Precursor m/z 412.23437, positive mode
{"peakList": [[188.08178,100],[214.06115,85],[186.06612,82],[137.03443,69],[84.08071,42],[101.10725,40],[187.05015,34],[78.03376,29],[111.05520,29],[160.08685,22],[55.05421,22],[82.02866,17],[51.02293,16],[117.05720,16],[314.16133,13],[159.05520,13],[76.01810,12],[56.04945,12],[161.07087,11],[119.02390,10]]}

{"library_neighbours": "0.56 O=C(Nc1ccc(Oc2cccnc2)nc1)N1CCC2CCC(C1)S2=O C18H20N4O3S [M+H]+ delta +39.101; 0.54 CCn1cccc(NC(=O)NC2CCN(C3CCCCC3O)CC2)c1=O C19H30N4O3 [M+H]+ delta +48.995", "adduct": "[M+H]+", "formula": "C22H29N5O3", "fragments": "214.06115 C11H8N3O2+, 188.08178 C10H10N3O+, 186.06612 C10H8N3O+, 137.03443 C6H5N2O2+, 84.08071 C5H10N+", "smiles": "CCC(CC)C(=O)N1CCC(NC(=O)Nc2ccc(Oc3cccnc3)nc2)CC1", "instrument": "Orbitrap ID-X, MSn scans merged into one pseudo-MS2", "collision_energy": "merged NCE 20/30/40/60"}
